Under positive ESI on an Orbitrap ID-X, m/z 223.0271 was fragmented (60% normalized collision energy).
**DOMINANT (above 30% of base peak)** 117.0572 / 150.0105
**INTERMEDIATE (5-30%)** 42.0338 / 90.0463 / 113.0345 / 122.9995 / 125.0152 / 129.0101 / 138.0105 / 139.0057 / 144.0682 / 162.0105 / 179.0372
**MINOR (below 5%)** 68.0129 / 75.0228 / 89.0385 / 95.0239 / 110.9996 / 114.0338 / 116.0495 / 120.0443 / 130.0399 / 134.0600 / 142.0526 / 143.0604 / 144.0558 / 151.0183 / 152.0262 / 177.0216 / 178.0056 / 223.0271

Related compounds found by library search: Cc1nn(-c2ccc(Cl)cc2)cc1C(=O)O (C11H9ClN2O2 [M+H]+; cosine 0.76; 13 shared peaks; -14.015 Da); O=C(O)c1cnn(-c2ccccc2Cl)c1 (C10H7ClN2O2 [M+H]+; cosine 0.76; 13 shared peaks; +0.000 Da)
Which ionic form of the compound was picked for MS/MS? [M+H]+
Formula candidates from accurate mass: C10H7ClN2O2 (+1.0 ppm), C5H10ClF3N2S (-3.2 ppm), C6H8FN2O4P (-3.4 ppm), C7H11Cl2F3 (+3.8 ppm), C8H3FN4O3 (+4.1 ppm); 10 CHNOPSFCl formulas within 5 ppm
What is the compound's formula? C10H7ClN2O2
Major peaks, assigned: 179.0372 C9H8ClN2+; 177.0216 C9H6ClN2+; 162.0105 C9H5ClN+; 144.0682 C9H8N2+; 125.0152 C7H6Cl+; 113.0345 C4H5N2O2+; 75.0228 C6H3+
Top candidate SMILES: O=C(O)c1cncn1-c1ccccc1Cl
Compound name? 1-(2-Chlorophenyl)-1H-imidazole-5-carboxylic acid
